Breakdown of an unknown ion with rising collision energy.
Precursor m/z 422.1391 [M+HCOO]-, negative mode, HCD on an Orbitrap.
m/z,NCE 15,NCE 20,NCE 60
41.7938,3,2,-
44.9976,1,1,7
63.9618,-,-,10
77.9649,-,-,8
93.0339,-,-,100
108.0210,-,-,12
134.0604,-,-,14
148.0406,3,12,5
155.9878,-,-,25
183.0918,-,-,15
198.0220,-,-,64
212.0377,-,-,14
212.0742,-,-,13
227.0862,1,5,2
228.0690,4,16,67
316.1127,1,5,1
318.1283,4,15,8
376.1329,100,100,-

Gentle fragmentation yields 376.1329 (C18H22N3O4S-) as the main ion, while stronger fragmentation makes 93.0339 (C6H5O-) the main ion.
fragments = 376.1329 C18H22N3O4S-; 318.1283 C16H20N3O2S-; 228.0690 C10H14NO3S-; 212.0742 C10H14NO2S-; 212.0377 C9H10NO3S-; 198.0220 C8H8NO3S-; 148.0406 C8H6NO2-; 134.0604 C8H8NO-
formula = C18H23N3O4S
smiles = CCC(C)NS(=O)(=O)c1ccc(OCC(=O)NCc2ccncc2)cc1
